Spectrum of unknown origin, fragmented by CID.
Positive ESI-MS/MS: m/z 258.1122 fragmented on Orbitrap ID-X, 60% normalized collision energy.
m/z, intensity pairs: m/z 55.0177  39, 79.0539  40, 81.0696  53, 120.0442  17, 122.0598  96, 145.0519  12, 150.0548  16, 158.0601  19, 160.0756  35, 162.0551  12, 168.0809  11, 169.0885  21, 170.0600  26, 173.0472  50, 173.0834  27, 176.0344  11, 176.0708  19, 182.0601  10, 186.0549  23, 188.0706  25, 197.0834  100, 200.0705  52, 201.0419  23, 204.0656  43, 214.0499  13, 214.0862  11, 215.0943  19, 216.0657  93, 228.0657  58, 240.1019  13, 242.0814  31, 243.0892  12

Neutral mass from [M+H]+: 258.1122 - 1.0073 = 257.1049 Da.
With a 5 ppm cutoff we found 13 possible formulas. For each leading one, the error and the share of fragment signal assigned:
C15H15NO3 -1.0 ppm, 100%
C6H17FN5O3P -1.5 ppm, 85%
C10H16ClN5O +2.3 ppm, 80%
C9H16N5O2P +3.0 ppm, 75%
Of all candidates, C15H15NO3 explains the product ions best (-1.0 ppm, RDBE 9).
Can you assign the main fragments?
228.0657 C13H10NO3+, loss of C2H6
216.0657 C12H10NO3+, loss of C3H6
200.0705 C12H10NO2+, loss of C3H6O
197.0834 C13H11NO+, loss of C2H5O2
173.0472 C10H7NO2+, loss of C5H9O
Possible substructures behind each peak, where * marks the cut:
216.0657 *C=Cc1c(O*)c2cc(OC)ccc2[nH]c1=O
200.0705 *C=Cc1c(*)c2cc(OC)ccc2[nH]c1=O
173.0472 *c1c(*)c2cc(OC)ccc2[nH]c1=O
The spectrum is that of Haplamine, C15H15NO3, SMILES COc1ccc2[nH]c(=O)c3c(c2c1)OC(C)(C)C=C3.
What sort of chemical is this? Organoheterocyclic compounds > Quinolines and derivatives > Quinolones and derivatives
Organism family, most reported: Rutaceae
